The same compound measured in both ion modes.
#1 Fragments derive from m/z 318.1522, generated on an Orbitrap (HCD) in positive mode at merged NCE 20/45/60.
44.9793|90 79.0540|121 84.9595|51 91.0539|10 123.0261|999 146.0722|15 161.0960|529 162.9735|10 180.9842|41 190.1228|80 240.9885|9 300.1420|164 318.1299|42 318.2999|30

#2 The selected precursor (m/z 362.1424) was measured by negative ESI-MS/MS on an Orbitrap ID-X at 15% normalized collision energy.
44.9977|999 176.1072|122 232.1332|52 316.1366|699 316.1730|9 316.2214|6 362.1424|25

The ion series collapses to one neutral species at 317.1449 from 318.1522 as [M+H]+; 317.1442 from 362.1424 as [M+HCOO]-.
- What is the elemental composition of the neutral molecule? C18H23NO2S
- Major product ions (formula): from the [M+HCOO]- precursor, 316.1366 C18H22NO2S-, 232.1332 C14H18NO2-, 176.1072 C11H14NO-
- Which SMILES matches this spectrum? CC(C)(C)c1ccc(C(=O)NCCC(O)c2cccs2)cc1
